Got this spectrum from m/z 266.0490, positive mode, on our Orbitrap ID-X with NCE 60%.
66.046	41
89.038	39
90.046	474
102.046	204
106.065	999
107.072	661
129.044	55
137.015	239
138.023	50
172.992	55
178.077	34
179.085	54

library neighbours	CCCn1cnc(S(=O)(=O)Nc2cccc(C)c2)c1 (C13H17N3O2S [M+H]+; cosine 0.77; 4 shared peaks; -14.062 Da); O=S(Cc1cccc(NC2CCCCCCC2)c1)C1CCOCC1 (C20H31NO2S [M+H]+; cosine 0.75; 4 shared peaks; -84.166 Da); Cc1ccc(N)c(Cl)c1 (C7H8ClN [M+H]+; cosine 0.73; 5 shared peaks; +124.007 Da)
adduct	[M+H]+
neutral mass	265.0425
candidate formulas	C12H9ClFN3O (-0.4 ppm), C10H5F2N5O2 (+2.2 ppm), C14H13Cl2N (-2.9 ppm), C10H13F2NOS2 (+4.0 ppm); 14 CHNOPSFCl formulas within 5 ppm
formula	C14H13Cl2N
precursor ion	C14H14Cl2N+
fragments	107.072 C7H9N+; 106.065 C7H8N+; 90.046 C7H6+
smiles	Nc1ccc(CCc2ccc(Cl)c(Cl)c2)cc1
name	4-(3,4-Dichlorophenethyl)aniline
